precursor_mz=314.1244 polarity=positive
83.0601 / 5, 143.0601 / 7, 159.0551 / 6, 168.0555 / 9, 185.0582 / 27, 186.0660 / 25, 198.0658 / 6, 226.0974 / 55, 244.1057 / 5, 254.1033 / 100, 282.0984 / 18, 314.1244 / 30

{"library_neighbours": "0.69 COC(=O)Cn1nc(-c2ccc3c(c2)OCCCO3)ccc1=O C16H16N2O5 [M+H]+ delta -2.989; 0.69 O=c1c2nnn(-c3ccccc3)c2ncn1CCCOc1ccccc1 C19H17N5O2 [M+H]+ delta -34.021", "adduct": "[M+H]+", "formula": "C15H15N5O3", "smiles": "CCC(C(=O)OC)n1cnc2c(nnn2-c2ccccc2)c1=O", "instrument": "Orbitrap ID-X", "collision_energy": "NCE 30%"}
